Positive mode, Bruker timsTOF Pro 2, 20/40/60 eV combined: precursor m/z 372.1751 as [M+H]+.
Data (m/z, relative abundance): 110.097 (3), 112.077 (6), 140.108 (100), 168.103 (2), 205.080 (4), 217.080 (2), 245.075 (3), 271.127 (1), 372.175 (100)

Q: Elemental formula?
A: C20H25N3O2S
Q: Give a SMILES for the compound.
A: Cc1cccc(Cc2cnc(NC(=O)CN3CCOC4(CCC4)C3)s2)c1
